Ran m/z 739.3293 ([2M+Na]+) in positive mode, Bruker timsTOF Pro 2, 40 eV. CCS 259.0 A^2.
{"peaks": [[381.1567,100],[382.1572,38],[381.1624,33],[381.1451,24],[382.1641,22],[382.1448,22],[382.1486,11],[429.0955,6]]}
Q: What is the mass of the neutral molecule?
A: 358.1693
Q: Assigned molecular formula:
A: C20H23FN2O3
